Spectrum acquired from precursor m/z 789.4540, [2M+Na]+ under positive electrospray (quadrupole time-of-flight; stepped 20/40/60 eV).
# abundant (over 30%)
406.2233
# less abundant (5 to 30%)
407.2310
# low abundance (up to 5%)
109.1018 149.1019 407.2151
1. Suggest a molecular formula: C21H29N5O2
2. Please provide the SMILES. COc1ccc(C(C)(C)C(=O)N2CCC(N(C)Cc3nccc(N)n3)C2)cc1
